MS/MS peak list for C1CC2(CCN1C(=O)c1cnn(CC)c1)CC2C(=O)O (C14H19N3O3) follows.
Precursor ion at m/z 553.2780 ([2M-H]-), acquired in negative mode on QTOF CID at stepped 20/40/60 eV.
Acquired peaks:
95.061|28 <C5H7N2->
205.135|87 <C12H17N2O->
232.146|70 <C13H18N3O->
276.136|1000 <C14H18N3O3->
